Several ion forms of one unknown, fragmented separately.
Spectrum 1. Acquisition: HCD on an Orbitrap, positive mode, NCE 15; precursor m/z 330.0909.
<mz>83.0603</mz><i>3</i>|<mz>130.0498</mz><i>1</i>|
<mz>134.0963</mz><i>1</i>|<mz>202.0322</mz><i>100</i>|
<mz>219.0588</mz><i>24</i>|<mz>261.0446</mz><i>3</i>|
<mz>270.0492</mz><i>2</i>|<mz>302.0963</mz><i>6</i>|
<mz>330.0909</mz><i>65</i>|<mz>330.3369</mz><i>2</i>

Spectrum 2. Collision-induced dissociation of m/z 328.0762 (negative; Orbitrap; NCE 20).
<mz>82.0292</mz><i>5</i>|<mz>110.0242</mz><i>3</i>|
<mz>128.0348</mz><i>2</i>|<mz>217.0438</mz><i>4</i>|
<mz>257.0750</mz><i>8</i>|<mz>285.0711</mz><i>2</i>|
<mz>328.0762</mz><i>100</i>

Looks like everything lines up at 329.0836 from 330.0909 as [M+H]+; 329.0835 from 328.0762 as [M-H]- neutral.
Question: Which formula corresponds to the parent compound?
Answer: C16H15N3O3S
Question: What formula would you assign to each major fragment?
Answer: from the [M+H]+ precursor, 302.0963 C15H16N3O2S+; 219.0588 C11H11N2OS+; 202.0322 C11H8NOS+; 83.0603 C4H7N2+
Question: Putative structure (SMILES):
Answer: Cc1csc(-c2cccc(C(=O)NC3CCC(=O)NC3=O)c2)n1
